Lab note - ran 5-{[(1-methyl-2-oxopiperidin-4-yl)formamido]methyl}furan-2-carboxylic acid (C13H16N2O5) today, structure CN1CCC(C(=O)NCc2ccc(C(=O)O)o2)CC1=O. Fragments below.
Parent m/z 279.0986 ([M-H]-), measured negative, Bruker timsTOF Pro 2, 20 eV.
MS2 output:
          mass  Abundance (%)            Ion
       235.109            100    C12H15N2O3-
        96.044             23        C5H6NO-
       155.082             16     C7H11N2O2-
       279.099              4    C13H15N2O5-
       138.056              3       C7H8NO2-
CCS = 172.5
